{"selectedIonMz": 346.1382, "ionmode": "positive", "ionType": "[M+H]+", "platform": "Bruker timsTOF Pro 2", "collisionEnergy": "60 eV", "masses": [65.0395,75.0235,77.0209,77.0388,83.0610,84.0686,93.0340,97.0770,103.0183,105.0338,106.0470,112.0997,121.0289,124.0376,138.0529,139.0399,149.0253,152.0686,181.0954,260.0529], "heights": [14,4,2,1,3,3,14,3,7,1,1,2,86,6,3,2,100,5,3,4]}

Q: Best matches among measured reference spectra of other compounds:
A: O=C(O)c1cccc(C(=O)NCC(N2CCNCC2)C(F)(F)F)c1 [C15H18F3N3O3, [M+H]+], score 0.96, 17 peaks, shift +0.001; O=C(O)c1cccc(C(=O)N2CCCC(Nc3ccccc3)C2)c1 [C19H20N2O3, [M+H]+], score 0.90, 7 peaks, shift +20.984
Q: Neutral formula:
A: C15H18F3N3O3
Q: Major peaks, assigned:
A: 260.0529 C11H9F3NO3+; 152.0686 C6H9F3N+; 138.0529 C5H7F3N+; 124.0376 C4H5F3N+; 121.0289 C7H5O2+; 103.0183 C7H3O+; 97.0770 C5H9N2+; 93.0340 C6H5O+
Q: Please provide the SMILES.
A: O=C(O)c1ccc(C(=O)NCC(N2CCNCC2)C(F)(F)F)cc1
Q: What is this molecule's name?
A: 4-{[3,3,3-trifluoro-2-(piperazin-1-yl)propyl]carbamoyl}benzoic acid
